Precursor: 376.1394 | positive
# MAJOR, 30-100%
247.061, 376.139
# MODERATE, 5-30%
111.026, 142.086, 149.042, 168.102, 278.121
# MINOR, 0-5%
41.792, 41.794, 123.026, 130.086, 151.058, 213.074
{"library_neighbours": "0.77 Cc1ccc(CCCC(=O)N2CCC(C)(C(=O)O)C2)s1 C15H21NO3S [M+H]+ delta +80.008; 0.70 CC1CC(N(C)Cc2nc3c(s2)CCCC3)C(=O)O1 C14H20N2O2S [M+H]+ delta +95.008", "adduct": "[M+H]+", "candidate_formulas": "C20H25NO2S2 (-1.5 ppm), C12H27ClFN5OS2 (-2.2 ppm), C14H21F4NO6 (+4.3 ppm); 48 CHNOPSFCl formulas within 5 ppm", "formula": "C20H25NO2S2", "groups": "carboxylic acid, tertiary amine, piperidine, thiophene", "name": "tiagabine", "smiles": "Cc1ccsc1C(=CCCN1CCCC(C(=O)O)C1)c1sccc1C", "instrument": "Orbitrap ID-X", "collision_energy": "20% (normalized)"}
